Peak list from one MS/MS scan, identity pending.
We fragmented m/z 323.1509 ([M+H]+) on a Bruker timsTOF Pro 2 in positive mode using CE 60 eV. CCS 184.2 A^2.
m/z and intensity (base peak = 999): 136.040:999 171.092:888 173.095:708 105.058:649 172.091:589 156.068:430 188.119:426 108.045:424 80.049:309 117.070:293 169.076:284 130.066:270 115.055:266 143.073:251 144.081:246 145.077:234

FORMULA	C18H18N4O2
GROUPS	amide, benzene ring, pyridine, imidazole
SMILES	Cc1ccc(C(=O)NC(C)c2cccc(-n3ccnc3)c2)c(=O)[nH]1
